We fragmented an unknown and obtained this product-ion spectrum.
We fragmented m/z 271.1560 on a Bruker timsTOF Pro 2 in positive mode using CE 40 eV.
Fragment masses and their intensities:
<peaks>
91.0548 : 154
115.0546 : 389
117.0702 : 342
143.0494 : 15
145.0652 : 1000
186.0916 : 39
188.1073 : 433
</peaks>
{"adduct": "[M+H]+", "formula": "C15H18N4O", "smiles": "Cc1nncn1CCNC(=O)c1cccc(C2CC2)c1", "name": "3-cyclopropyl-N-[2-(3-methyl-4H-1,2,4-triazol-4-yl)ethyl]benzamide"}
